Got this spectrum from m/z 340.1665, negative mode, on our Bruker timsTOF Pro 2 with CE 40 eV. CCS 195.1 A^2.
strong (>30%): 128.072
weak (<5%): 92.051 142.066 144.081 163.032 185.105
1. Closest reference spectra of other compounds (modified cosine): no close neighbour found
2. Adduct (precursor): [M-H]-
3. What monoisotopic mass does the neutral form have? 341.1739
4. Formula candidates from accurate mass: C19H23N3O3 (-0.5 ppm), C12H29ClN5O2P (-2.8 ppm), C11H24FN5O6 (+8.0 ppm); 42 CHNOPSFCl formulas within 10 ppm
5. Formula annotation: C19H23N3O3
6. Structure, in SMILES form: Cc1nn(-c2ccccc2)c(C)c1CC(=O)N1CCC(C(=O)O)CC1
